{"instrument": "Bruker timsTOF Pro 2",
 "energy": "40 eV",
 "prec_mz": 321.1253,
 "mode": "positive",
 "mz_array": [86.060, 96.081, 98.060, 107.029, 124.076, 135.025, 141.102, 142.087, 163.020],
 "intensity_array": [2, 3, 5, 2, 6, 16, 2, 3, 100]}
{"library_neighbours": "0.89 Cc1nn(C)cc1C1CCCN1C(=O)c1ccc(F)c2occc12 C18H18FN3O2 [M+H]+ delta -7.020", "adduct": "[M+H]+", "candidate_formulas": "C16H17FN2O4 (+2.5 ppm), C14H14F2N6O (-5.3 ppm), C9H20N8OS2 (-6.6 ppm), C17H18F2N2S (+6.7 ppm), C7H16F4N8S (+8.0 ppm); 57 CHNOPSFCl formulas within 10 ppm", "formula": "C16H17FN2O4", "smiles": "O=C(NCC(O)CN1CCCC1=O)c1ccc(F)c2occc12"}
